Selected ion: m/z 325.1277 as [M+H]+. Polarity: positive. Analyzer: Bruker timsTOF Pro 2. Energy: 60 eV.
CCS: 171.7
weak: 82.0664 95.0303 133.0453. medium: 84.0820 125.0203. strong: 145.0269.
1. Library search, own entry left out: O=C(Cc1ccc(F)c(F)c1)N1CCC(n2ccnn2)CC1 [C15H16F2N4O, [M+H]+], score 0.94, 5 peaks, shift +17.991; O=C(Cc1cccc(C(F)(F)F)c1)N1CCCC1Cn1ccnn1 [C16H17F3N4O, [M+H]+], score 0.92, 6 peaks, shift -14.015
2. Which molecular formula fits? C15H15F3N4O
3. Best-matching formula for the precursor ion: C15H16F3N4O+
4. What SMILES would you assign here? O=C(Cc1cc(F)c(F)cc1F)N1CCC(n2ccnn2)CC1
5. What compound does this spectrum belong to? 1-[4-(1H-1,2,3-triazol-1-yl)piperidin-1-yl]-2-(2,4,5-trifluorophenyl)ethan-1-one
